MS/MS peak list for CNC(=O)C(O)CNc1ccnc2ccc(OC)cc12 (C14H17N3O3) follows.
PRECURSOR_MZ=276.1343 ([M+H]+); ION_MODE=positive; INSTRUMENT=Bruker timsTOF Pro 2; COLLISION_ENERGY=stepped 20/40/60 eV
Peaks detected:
**+++ above 30% of base peak** 173.072 [C10H9N2O+] 187.087 [C11H11N2O+] 217.098 [C12H13N2O2+] 276.135 [C14H18N3O3+]
**++ 5-30%** 117.058 [C8H7N+] 144.069 [C9H8N2+] 145.073 146.083 [C9H10N2+] 156.069 [C10H8N2+] 159.068 [C10H9NO+] 172.064 [C10H8N2O+]
Ion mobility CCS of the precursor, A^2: 162.0
